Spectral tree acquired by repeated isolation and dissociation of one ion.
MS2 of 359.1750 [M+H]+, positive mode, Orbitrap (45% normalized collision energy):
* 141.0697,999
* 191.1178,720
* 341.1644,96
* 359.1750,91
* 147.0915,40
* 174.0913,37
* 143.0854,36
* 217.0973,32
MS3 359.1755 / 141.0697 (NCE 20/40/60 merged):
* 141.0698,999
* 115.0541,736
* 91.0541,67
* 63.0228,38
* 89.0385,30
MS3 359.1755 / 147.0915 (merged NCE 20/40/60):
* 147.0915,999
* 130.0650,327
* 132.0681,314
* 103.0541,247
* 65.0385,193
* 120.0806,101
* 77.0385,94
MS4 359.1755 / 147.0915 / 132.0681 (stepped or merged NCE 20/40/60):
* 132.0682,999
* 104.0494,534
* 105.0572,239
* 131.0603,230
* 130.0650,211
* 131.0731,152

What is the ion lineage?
C23H23N2O2+, minus C12H14N2O2 gives C11H9+
C23H23N2O2+, minus C14H12O2 gives C9H11N2+, minus CH3 gives C8H8N2+
Q: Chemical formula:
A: C23H22N2O2
Q: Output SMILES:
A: O=C(Cc1cccc2ccccc12)Nc1cccc(N2CCCCC2=O)c1
